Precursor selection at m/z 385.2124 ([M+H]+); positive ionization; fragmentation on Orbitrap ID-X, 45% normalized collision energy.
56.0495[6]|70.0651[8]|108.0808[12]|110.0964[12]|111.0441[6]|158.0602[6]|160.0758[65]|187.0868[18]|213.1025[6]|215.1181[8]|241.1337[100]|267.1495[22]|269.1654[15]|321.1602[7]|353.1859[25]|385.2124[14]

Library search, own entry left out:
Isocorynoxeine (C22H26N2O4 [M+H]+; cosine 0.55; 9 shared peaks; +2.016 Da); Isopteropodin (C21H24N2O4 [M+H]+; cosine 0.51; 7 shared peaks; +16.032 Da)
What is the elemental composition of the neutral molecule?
C22H28N2O4
Annotate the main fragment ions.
353.1859 C21H25N2O3+, 269.1654 C17H21N2O+, 267.1495 C17H19N2O+, 241.1337 C15H17N2O+, 187.0868 C11H11N2O+, 160.0758 C10H10NO+, 110.0964 C7H12N+, 108.0808 C7H10N+
Name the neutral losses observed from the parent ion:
CH4O (methanol) to 353.1859
Rings/DBs:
10
Class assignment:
Indolizidines
Detected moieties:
ester; lactam; methoxy; tertiary amine; benzene ring; piperidine; pyrrolidine
Q: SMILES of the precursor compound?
CCC1CN2CCC3(C(=O)Nc4ccccc43)C2CC1C(=COC)C(=O)OC
Producer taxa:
Uncaria rhynchophylla, Uncaria tomentosa, Uncaria attenuata, Mitragyna speciosa, among others
